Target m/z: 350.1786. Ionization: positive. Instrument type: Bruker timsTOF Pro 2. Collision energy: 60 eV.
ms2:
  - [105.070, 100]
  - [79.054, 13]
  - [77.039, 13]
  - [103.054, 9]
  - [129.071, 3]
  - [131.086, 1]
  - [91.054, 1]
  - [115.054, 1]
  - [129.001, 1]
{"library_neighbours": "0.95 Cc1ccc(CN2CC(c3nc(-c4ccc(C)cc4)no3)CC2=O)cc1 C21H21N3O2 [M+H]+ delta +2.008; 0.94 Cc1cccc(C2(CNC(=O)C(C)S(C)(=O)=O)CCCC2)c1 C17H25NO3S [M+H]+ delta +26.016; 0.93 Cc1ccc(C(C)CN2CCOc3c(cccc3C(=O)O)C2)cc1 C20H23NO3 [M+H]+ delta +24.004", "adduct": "[M+H]+", "formula": "C19H27NO3S", "fragments": "129.071 C10H9+; 105.070 C8H9+; 103.054 C8H7+; 79.054 C6H7+; 77.039 C6H5+", "diagnostic_ions": "77.039 = phenyl", "groups": "amide; sulfone; benzene ring", "smiles": "CCN(C(=O)C1CCS(=O)(=O)C1)C(Cc1ccc(C)cc1)C1CC1"}
